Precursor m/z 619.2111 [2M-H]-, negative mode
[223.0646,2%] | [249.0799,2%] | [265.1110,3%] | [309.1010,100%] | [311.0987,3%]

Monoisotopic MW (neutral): 310.1084
Give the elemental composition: C15H19ClN2O3
Identify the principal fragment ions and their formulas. 309.1010 C15H18ClN2O3-
Degrees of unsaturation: 7
Tentative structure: O=C(O)CCCN1CCN(C(=O)c2cccc(Cl)c2)CC1
MS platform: Bruker timsTOF Pro 2
Collision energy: 20/40/60 eV combined
CCS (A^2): 243.9
